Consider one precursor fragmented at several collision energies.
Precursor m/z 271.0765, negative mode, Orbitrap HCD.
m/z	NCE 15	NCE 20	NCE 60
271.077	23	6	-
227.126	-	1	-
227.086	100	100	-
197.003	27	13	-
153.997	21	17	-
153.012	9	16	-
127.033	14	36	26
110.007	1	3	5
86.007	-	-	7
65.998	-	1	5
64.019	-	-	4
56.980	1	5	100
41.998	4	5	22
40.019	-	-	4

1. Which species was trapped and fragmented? [M-H]-
2. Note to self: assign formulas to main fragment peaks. 227.086 C10H15N2O2S-; 197.003 C7H5N2O3S-; 153.997 C6H4NO2S-; 153.012 C6H5N2OS-; 127.033 C5H7N2S-; 41.998 CNO-
3. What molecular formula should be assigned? C11H16N2O4S
4. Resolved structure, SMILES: CC(C)(C)OC(=O)NCCc1nc(C(=O)O)cs1
